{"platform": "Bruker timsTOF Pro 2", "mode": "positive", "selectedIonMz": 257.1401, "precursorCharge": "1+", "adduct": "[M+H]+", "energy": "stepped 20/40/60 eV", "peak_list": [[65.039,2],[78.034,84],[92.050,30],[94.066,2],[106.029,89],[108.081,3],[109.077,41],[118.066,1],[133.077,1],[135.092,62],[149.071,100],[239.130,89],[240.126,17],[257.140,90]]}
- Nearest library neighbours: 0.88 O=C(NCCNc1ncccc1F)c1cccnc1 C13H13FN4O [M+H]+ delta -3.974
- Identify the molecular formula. C14H16N4O
- What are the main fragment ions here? 239.130 C14H15N4+; 149.071 C8H9N2O+; 135.092 C8H11N2+; 106.029 C6H4NO+; 78.034 C5H4N+
- Calc. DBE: 9
- Molecular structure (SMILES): Cc1ccnc(NCCNC(=O)c2cccnc2)c1
- Name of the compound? N-{2-[(4-methylpyridin-2-yl)amino]ethyl}pyridine-3-carboxamide
